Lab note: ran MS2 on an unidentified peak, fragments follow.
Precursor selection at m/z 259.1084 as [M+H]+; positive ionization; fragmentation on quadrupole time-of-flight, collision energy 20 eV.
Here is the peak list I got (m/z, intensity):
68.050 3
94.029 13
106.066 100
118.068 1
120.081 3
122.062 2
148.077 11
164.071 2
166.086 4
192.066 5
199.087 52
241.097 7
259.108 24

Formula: C14H14N2O3
Smiles: c1(CCC(=O)O)ccc(NC(=O)c2ccc[nH]2)cc1
